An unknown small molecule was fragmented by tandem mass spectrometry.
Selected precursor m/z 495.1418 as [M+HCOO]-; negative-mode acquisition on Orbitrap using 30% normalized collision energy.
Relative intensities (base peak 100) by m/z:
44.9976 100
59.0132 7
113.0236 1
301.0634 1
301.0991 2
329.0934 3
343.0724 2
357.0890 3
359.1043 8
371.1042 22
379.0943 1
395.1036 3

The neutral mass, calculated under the [M+HCOO]- assumption, is 495.1418 - 44.9982 = 450.1436 Da.
formula_candidates=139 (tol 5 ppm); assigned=C23H27ClO7; error=-2.1 ppm; rdbe=10
Explaining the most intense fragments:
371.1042 C21H20ClO4-, loss of C3H8O5
359.1043 C20H20ClO4-, loss of C4H8O5
357.0890 C20H18ClO4-, loss of C4H10O5
329.0934 C19H18ClO3-, loss of C5H10O6
59.0132 C2H3O2-, loss of C22H25ClO7
Cleaved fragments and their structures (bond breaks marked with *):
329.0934 *C(O)C(*)c1ccc(Cl)c(Cc2ccc(OC3CCOC3)cc2)c1
Which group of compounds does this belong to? Organic oxygen compounds > Organooxygen compounds > Carbohydrates and carbohydrate conjugates
What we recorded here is Empagliflozin, with formula C23H27ClO7 and SMILES OCC1OC(c2ccc(Cl)c(Cc3ccc(OC4CCOC4)cc3)c2)C(O)C(O)C1O.
